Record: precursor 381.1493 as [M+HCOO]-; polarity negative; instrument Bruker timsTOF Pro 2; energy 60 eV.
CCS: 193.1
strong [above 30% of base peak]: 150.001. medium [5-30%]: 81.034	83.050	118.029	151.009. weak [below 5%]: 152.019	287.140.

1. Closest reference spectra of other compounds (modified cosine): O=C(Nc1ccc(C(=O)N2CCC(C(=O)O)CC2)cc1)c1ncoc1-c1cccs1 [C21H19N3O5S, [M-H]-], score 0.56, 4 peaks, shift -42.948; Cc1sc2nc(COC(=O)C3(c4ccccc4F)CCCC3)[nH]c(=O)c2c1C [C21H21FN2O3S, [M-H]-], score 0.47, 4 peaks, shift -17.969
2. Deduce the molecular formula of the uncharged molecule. C17H24N2O3S
3. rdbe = 7
4. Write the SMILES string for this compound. CS(=O)c1ccc(CNC(=O)N2CCOC3(CCCC3)C2)cc1
